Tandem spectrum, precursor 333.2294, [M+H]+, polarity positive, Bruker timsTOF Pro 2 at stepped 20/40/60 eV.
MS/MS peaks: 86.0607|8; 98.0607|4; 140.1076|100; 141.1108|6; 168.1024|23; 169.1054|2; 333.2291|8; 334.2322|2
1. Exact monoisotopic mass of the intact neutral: 332.2212
2. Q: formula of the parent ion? C18H29N4O2+
3. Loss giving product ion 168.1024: C9H15N3
4. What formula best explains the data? C18H28N4O2
5. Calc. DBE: 7
6. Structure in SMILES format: Cc1c(NC(=O)C(C(C)C)N2CCCC2=O)cnn1C1CCCC1
7. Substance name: N-(1-cyclopentyl-5-methyl-1H-pyrazol-4-yl)-3-methyl-2-(2-oxopyrrolidin-1-yl)butanamide
